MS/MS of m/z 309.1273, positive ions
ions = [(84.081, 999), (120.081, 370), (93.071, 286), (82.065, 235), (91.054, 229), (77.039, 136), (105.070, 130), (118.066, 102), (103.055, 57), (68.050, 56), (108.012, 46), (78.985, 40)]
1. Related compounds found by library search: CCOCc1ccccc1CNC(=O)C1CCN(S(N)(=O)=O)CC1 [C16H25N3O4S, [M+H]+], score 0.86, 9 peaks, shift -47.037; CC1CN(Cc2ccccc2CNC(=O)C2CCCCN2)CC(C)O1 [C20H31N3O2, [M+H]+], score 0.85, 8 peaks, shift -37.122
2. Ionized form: [M+H-CH3OH]+
3. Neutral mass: 340.1457
4. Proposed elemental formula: C16H24N2O4S
5. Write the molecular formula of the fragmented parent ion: C15H21N2O3S+
6. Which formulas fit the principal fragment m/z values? 120.081 C8H10N+, 93.071 C7H9+, 84.081 C5H10N+
7. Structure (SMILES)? S(C)(=O)(=O)N1CCC(C(=O)NCc2ccccc2COC)CC1
8. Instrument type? Bruker timsTOF Pro 2
9. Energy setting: 60 eV
10. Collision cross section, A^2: 162.8
